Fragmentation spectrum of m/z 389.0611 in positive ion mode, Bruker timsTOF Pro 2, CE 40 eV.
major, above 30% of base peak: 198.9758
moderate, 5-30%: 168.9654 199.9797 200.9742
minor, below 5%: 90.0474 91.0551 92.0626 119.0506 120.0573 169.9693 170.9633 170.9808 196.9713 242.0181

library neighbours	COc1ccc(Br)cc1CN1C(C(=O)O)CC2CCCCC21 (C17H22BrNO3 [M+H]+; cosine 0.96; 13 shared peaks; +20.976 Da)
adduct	[M+H]+
formula	C17H17BrN4O2
fragments	198.9758 C8H8BrO+, 170.9808 C7H8Br+, 168.9654 C7H6Br+, 92.0626 C7H8+
groups	methoxy; tertiary amine; benzene ring; pyridine; aryl bromide
smiles	COc1ccc(Br)cc1CN(C)Cc1nc(-c2ccccn2)no1
